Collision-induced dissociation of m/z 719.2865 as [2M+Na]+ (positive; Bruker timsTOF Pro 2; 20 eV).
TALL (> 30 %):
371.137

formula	C21H20N2O3
fragments	371.137 C21H20N2NaO3+
